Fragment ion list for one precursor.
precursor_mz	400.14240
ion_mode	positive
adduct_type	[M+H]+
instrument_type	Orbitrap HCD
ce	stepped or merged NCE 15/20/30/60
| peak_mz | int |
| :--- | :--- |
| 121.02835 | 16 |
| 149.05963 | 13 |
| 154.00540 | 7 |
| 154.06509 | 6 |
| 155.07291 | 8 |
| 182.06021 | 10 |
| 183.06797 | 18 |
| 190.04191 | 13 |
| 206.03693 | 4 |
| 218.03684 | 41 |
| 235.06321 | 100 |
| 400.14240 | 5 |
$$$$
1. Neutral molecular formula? C21H22ClN3O3
2. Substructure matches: amide; lactam; aniline nitrogen; benzene ring; piperidine; aryl chloride
3. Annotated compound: 8'-CHLORO-1-(4-ETHOXYBENZOYL)-3',4'-DIHYDRO-1'H-SPIRO[PIPERIDINE-4,2'-QUINAZOLIN]-4'-ONE
4. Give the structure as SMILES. CCOc1ccc(C(=O)N2CCC3(CC2)NC(=O)c2cccc(Cl)c2N3)cc1
